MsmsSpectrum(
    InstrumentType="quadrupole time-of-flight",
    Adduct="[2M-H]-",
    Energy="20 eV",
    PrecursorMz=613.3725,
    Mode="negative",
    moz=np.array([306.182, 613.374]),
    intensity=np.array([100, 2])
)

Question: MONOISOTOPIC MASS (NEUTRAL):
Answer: 307.1896
Question: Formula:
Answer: C16H25N3O3
